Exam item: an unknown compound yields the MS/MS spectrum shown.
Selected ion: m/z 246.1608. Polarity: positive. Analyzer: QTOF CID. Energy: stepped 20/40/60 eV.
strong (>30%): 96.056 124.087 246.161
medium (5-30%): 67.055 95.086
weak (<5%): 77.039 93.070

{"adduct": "[M+H]+", "formula": "C14H19N3O", "smiles": "O=C(C1CC2(CCC2)C1)N1CCCn2nccc21", "name": "4-{spiro[3.3]heptane-2-carbonyl}-4H,5H,6H,7H-pyrazolo[1,5-a]pyrimidine"}
